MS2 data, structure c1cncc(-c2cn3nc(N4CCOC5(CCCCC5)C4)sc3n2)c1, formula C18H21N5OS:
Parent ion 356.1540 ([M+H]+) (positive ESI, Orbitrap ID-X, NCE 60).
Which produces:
big peaks, 30-100%: m/z 118.0529,176.0285,230.0508 [C10H8N5S+]
mid-size peaks, 5-30%: m/z 105.0450,145.0640,149.0171,203.0396 [C9H7N4S+],356.1556 [C18H22N5OS+]
